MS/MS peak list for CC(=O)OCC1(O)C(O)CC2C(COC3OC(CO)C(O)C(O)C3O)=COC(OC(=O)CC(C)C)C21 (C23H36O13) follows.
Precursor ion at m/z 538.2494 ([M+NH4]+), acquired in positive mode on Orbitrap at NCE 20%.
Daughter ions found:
[(95.0491 16),(133.0649 2),(151.0754 6),(161.0598 25),(179.0705 97),(215.0917 4),(221.0812 6),(238.1079 3),(239.0916 100),(256.1180 6),(257.1020 3),(305.1022 2),(323.1128 2),(401.1442 3)]
